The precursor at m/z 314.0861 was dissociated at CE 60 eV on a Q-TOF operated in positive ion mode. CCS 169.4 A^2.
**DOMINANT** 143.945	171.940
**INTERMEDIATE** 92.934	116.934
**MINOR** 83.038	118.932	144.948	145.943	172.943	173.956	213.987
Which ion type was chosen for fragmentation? [M+H]+. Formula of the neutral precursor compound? C13H20BrN3O. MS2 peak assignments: 171.940 C5H3BrNO+; 143.945 C4H3BrN+. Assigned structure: CC1CNCCN1C(=O)c1cc(Br)cn1C(C)C.
